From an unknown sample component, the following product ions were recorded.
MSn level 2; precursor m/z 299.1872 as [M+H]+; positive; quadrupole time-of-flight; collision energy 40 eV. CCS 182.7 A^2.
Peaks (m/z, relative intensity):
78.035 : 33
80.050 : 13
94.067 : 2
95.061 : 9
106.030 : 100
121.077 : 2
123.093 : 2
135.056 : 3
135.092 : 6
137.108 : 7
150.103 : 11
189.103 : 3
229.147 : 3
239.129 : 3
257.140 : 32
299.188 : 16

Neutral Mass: 298.1794
Fragments: 257.140 C14H17N4O+, 150.103 C8H12N3+, 106.030 C6H4NO+, 80.050 C5H6N+, 78.035 C5H4N+
Neutral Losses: C3H6 (propene) to 257.140
Formula: C17H22N4O
Name: 4-[4-(1-propyl-1H-pyrazol-5-yl)piperidine-1-carbonyl]pyridine
Smiles: CCCn1nccc1C1CCN(C(=O)c2ccncc2)CC1
